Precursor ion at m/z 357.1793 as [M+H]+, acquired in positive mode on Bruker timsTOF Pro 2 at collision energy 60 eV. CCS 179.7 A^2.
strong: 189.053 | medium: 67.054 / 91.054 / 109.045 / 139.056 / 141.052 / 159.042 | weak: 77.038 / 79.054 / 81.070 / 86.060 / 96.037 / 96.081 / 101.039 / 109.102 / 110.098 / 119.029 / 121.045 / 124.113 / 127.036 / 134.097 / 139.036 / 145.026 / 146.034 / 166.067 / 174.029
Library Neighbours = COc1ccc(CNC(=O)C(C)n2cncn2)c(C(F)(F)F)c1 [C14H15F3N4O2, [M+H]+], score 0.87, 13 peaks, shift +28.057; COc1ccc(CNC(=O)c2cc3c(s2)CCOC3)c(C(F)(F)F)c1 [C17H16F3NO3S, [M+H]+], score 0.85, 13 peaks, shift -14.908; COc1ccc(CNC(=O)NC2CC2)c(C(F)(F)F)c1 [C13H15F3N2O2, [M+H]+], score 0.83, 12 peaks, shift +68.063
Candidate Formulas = C13H21FN8O3 (-0.1 ppm), C13H29FN4O2S2 (+1.2 ppm), C18H23F3N2O2 (+2.4 ppm); 60 CHNOPSFCl formulas within 10 ppm
Formula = C18H23F3N2O2
Fragments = 189.053 C9H8F3O+; 159.042 C8H6F3+; 141.052 C8H7F2+; 139.056 C8H8FO+; 67.054 C5H7+
Name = N-{[4-methoxy-2-(trifluoromethyl)phenyl]methyl}-6-azaspiro[3.5]nonane-6-carboxamide
Smiles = COc1ccc(CNC(=O)N2CCCC3(CCC3)C2)c(C(F)(F)F)c1
